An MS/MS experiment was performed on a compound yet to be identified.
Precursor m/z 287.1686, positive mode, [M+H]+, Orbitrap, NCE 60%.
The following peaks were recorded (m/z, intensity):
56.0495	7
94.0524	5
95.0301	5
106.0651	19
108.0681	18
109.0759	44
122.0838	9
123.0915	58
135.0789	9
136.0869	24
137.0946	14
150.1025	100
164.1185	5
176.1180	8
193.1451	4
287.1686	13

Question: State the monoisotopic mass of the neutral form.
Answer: 286.1605
Question: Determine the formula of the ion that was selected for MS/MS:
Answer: C13H21F2N4O+
Question: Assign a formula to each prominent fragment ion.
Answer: 150.1025 C8H12N3+; 136.0869 C7H10N3+; 109.0759 C6H9N2+
Question: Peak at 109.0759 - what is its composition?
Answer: C6H9N2+
Question: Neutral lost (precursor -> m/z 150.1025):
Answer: C5H9F2NO
Question: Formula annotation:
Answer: C13H20F2N4O
Question: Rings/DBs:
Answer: 5
Question: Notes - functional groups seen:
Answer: alcohol, tertiary amine, aniline nitrogen, piperazine, pyrimidine
Question: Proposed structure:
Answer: CCc1cc(N2CCN(CC(F)(F)CO)CC2)ncn1
